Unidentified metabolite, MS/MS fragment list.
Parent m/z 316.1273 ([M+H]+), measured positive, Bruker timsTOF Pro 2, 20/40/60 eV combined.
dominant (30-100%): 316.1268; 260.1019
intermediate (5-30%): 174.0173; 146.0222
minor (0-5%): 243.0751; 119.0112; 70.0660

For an [M+H]+ ion, the uncharged species has mass 316.1273 - 1.0073 = 315.1200 Da.
43 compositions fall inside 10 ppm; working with C14H16F3N3O2 (+1.8 ppm; RDBE 7).
Observed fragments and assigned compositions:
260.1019 C11H13F3N3O+, loss of C3H4O
243.0751 C11H10F3N2O+, loss of C3H7NO
174.0173 C7H3F3NO+, loss of C7H14N2O
146.0222 C6H3F3N+, loss of C8H14N2O2
Compound: CCC(=O)N1CCC(NC(=O)c2ccncc2C(F)(F)F)C1; Formula: C14H16F3N3O2
